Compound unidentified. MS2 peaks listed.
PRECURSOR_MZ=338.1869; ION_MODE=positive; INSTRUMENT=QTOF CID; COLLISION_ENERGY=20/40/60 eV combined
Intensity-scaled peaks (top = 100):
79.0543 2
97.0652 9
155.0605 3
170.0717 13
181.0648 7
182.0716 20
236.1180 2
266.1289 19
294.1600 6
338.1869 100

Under [M+H]+, neutral M equals 338.1869 - 1.0073 = 337.1796 Da.
Formula: C20H23N3O2, +1.8 ppm, RDBE 11 (one of 29 candidates at 10 ppm).
Explained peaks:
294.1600 C18H20N3O+, loss of C2H4O
266.1289 C16H16N3O+, loss of C4H8O
182.0716 C11H8N3+, loss of C9H16O2
170.0717 C10H8N3+, loss of C10H16O2
97.0652 C6H9O+, loss of C14H15N3O
Candidate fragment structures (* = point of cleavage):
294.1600 *C1CC(O)C12CCN(c1c(C#N)cnc3ccccc13)CC2
266.1289 *C(O)C1(*)CCN(c2c(C#N)cnc3ccccc23)CC1
170.0717 *N(*)c1c(C#N)cnc2ccccc12
The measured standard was 4-{1-ethoxy-3-hydroxy-7-azaspiro[3.5]nonan-7-yl}quinoline-3-carbonitrile (C20H23N3O2), SMILES CCOC1CC(O)C12CCN(c1c(C#N)cnc3ccccc13)CC2.
